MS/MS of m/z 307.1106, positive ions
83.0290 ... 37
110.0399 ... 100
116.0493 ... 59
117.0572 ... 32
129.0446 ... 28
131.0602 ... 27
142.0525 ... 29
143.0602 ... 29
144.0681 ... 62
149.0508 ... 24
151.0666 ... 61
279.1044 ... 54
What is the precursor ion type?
[M+H]+
Formula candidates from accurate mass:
C11H22F3O2PS (+1.0 ppm), C16H11FN6 (+1.3 ppm), C11H21ClF2O5 (-4.0 ppm), C7H17ClF2N6O3 (+4.7 ppm); 29 CHNOPSFCl formulas within 5 ppm
Molecular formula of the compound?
C16H11FN6
Structure, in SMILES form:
Nc1c(-c2nnnn2-c2ccc(F)cc2)cnc2ccccc12
MS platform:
Orbitrap ID-X
Collision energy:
60% (normalized)
